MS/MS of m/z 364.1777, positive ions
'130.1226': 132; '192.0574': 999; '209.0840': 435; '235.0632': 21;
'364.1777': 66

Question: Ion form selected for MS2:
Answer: [M+H]+
Question: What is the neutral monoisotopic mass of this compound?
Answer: 363.1714
Question: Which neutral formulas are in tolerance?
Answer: C13H27F2NO8 (-0.1 ppm), C14H27Cl2N7 (-0.2 ppm), C12H23ClFN9O (+1.7 ppm), C19H26ClN3O2 (-2.6 ppm), C15H22ClN9 (+4.8 ppm); 28 CHNOPSFCl formulas within 5 ppm
Question: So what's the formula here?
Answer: C19H26ClN3O2
Question: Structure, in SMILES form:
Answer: c12ccc(Cl)cc1n(C)cc2CCNC(=O)NC1CCC(CO)CC1
Question: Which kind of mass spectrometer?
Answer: Orbitrap ID-X
Question: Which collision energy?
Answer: NCE 15%
